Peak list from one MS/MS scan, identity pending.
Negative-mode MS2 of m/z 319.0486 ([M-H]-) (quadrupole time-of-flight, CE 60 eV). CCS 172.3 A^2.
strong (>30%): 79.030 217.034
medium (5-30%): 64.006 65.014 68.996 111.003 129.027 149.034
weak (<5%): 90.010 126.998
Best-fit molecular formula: C11H11F3N4O2S
Assigned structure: COCc1csc(NC(=O)c2cc(C(F)(F)F)n(C)n2)n1
